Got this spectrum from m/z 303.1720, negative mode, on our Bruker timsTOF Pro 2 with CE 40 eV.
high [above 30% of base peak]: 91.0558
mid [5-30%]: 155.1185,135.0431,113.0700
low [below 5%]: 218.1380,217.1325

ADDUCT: [M-H]-
CANDIDATE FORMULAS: C17H24N2O3 (+1.9 ppm), C12H25ClN6O (+4.7 ppm), C15H23F3N2O (+10.0 ppm); 16 CHNOPSFCl formulas within 10 ppm
FORMULA: C17H24N2O3
PRECURSOR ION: C17H23N2O3-
SMILES: CCCN1CCCC1C(=O)NCCc1ccc(C(=O)O)cc1
